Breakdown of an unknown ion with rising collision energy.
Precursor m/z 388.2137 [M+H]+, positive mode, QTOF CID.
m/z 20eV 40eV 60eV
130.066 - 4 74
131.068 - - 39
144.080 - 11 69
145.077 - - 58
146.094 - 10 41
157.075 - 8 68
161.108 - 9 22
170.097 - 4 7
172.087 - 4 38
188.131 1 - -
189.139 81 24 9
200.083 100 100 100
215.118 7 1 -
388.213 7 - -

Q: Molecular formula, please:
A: C23H25N5O
Q: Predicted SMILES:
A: N(C(=O)N1CCCN2c3ccccc3CC2C1)c1cnn(-c2ccccc2)c1C
Q: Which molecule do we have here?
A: N-(5-methyl-1-phenyl-1H-pyrazol-4-yl)-1H,2H,3H,4H,5H,11H,11aH-[1,4]diazepino[1,2-a]indole-2-carboxamide
